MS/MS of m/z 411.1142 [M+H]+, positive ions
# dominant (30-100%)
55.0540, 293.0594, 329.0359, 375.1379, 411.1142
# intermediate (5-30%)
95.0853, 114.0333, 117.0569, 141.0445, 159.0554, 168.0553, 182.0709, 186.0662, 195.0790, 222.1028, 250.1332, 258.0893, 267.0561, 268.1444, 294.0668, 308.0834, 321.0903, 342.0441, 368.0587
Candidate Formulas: C11H23N8O3PS2 (-0.7 ppm), C22H20Cl2N4 (+1.0 ppm), C10H27N4O7PS2 (+2.5 ppm), C13H23F4N2O4PS (+4.1 ppm); 111 CHNOPSFCl formulas within 5 ppm
Formula: C22H20Cl2N4
Class: Quinolines and derivatives / Imidazoquinolines
Smiles: Clc1ccc(Nc2nc3ccccc3c3nc(C4CCCCC4)[nH]c23)cc1Cl
Instrument: Orbitrap ID-X
Collision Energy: NCE 60%
